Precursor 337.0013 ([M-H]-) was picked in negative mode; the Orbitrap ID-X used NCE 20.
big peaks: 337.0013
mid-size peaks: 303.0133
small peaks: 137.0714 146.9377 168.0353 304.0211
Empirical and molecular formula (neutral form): C14H15BrN2OS. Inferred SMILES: c1cc(CSc2nc(=O)c(CC)c(C)[nH]2)ccc1Br.
